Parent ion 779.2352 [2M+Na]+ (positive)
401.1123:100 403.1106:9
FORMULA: C16H21F3N2O3S
PRECURSOR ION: C32H42F6N4NaO6S2+
INSTRUMENT: Bruker timsTOF Pro 2
COLLISION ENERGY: 20/40/60 eV combined
CCS: 255.0
